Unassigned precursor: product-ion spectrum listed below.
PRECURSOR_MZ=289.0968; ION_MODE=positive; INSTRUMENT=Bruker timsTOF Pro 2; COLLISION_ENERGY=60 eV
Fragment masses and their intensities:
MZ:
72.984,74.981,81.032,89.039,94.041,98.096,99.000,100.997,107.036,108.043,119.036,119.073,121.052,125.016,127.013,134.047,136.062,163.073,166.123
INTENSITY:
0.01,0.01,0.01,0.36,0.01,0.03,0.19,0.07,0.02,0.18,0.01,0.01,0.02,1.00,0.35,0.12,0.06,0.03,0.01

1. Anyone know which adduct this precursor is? [M+H]+
2. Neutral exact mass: 288.0890
3. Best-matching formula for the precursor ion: C13H14ClN6+
4. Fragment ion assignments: 136.062 C5H6N5+, 134.047 C5H4N5+, 125.016 C7H6Cl+, 89.039 C7H5+
5. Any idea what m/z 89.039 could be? C7H5+
6. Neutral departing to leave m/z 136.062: C8H8ClN
7. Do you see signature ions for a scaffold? 136.062 = protonated adenine, 125.016 = chlorobenzyl
8. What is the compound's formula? C13H13ClN6
9. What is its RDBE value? 10
10. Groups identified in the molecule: aniline nitrogen; benzene ring; imidazole; pyrimidine; aryl chloride
11. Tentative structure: CN(Cc1ccc(Cl)cc1)c1nc(N)nc2nc[nH]c12
